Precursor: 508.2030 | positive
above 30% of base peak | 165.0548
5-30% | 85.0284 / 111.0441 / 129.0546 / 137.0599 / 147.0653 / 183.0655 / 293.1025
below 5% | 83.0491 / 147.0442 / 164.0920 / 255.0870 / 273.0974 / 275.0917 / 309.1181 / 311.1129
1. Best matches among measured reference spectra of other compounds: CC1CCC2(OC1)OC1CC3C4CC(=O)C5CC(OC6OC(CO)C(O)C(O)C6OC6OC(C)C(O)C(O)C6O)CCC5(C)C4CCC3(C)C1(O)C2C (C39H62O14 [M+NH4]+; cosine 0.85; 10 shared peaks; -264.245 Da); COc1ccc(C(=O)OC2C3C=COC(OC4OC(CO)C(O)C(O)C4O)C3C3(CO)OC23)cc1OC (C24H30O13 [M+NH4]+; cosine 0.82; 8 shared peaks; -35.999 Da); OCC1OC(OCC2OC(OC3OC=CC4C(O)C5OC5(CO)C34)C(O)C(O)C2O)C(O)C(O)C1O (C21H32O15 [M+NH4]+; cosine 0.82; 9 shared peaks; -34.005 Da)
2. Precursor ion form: [M+NH4]+
3. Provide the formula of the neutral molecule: C21H30O13
4. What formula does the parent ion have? C21H34NO13+
5. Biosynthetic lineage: Terpenoids; Monoterpenoids; Iridoids monoterpenoids
6. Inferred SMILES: CC1=CC(=O)C2(OC3OC(C)C(O)C(O)C3O)C=COC(OC3OC(CO)C(O)C(O)C3O)C12
7. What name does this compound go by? Teucardoside
8. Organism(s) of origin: Teucrium polium, Teucrium hircanicum and others
9. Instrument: Orbitrap ID-X
10. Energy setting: 20% (normalized)
